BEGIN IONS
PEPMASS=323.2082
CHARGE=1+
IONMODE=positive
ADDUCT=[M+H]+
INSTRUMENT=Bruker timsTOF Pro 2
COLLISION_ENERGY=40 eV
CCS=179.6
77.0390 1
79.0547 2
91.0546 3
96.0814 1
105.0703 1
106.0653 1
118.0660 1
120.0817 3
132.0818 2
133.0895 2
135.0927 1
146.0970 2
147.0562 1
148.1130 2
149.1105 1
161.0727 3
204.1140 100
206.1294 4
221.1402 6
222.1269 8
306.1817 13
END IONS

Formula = C16H26N4O3
Smiles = NC(=O)c1cc(C2CCCN(CCOCC3CCCO3)C2)n[nH]1
